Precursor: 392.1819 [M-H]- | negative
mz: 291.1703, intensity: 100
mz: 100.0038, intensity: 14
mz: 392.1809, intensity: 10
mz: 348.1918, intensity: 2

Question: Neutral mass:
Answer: 393.1900
Question: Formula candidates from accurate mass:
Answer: C21H32NO2PS (+0.1 ppm), C19H27N3O6 (-2.1 ppm), C15H23N9O4 (+4.8 ppm), C16H28FN3O7 (-5.0 ppm); 40 CHNOPSFCl formulas within 5 ppm
Question: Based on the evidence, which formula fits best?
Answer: C19H27N3O6
Question: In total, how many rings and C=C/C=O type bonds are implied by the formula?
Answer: 8
Question: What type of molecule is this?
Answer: Organic acids and derivatives > Carboxylic acids and derivatives > Amino acids, peptides, and analogues
Question: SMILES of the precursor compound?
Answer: C1(=O)C(C(=O)NCC(=O)O)C(=O)N(C2CCCCC2)C(=O)N1C1CCCCC1
Question: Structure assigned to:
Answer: Daprodustat
Question: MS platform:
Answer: Orbitrap ID-X
Question: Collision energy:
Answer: NCE 20
